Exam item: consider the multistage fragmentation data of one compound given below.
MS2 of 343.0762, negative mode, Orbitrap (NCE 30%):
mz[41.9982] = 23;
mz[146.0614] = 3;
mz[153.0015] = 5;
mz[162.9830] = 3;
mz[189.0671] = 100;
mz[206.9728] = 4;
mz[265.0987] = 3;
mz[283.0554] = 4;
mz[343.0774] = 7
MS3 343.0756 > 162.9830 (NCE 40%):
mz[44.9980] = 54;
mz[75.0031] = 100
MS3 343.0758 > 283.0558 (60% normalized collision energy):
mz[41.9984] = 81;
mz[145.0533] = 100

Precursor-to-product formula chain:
C17H15N2O4S- -(C2H4O2)-> C15H11N2O2S-
- PRECURSOR_TYPE: [M-H]-
- Molecular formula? C17H16N2O4S
- What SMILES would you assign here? O=C(O)CC(NC(=O)c1ccc2c(c1)CCC(=O)N2)c1cccs1
